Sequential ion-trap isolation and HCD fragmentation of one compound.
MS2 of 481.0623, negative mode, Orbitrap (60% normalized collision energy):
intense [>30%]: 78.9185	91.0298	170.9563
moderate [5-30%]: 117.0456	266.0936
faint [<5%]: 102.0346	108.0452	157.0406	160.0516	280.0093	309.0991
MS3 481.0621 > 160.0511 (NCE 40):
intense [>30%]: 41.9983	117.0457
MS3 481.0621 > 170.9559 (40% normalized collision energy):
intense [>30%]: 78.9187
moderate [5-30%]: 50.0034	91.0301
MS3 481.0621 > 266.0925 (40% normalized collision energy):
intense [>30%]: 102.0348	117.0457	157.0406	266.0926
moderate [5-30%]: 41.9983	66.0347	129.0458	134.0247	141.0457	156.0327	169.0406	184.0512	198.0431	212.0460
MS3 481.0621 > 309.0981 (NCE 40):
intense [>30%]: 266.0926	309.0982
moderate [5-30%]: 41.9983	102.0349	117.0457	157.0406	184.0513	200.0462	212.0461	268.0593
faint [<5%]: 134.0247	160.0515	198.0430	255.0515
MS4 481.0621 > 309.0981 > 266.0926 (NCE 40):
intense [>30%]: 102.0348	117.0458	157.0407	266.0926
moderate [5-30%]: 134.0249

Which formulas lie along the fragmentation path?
C21H18BrN6O3- -(C13H12BrN3O2)-> C8H6N3O-
C21H18BrN6O3- -(C16H14N4O3)-> C5H4BrN2-
C21H18BrN6O3- -(C6H6BrN3O)-> C15H12N3O2-
C21H18BrN6O3- -(C5H5BrN2)-> C16H13N4O3- -(CHNO)-> C15H12N3O2-
Adduct: [M-H]-
Formula: C21H19BrN6O3
Smiles: NC(=O)c1nn(CC(=O)N2C(C(=O)Nc3cccc(Br)n3)CC3CC32)c2ccccc12
Name: Complement factor D-IN-1
